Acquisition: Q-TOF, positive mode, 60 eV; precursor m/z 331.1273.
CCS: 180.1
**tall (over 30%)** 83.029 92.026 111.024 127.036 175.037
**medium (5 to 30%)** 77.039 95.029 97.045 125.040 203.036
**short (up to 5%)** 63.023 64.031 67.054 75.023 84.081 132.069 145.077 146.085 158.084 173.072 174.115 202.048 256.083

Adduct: [M+H]+
Formula: C15H17F3N2O3
Diagnostic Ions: 77.039 = phenyl
Groups: amide; lactam; benzene ring; trifluoromethyl
Smiles: C1CCC(=O)NC1CNC(=O)c1cccc(OCC(F)(F)F)c1
